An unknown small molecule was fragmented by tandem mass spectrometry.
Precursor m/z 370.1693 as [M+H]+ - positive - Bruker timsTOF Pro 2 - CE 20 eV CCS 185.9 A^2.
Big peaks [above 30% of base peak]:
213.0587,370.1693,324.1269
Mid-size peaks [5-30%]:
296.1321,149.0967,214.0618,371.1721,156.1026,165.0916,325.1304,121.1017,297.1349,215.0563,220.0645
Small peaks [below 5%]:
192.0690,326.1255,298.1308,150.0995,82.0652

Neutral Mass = 369.1610
Formula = C18H27NO5S
Rdbe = 6
Smiles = C1CC(C(=O)OCC)CCN1S(=O)(=O)c1ccc(OCC)c(C)c1C
